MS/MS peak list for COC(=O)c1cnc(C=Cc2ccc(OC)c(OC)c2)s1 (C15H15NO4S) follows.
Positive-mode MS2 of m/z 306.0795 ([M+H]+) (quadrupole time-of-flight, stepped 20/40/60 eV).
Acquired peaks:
- HIGH (>30%): 306.080 [C15H16NO4S+]
- MID (5-30%): 202.032 [C11H8NOS+] 230.027 [C12H8NO2S+] 231.034 [C12H9NO2S+] 232.041 [C12H10NO2S+] 244.043 [C13H10NO2S+] 258.022 [C13H8NO3S+] 259.028 [C13H9NO3S+] 260.034 262.053 [C13H12NO3S+] 274.050 276.034 [C13H10NO4S+] 290.048 [C14H12NO4S+]
- LOW (<5%): 247.030 [C12H9NO3S+] 248.037 [C12H10NO3S+]
Ion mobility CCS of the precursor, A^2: 175.5
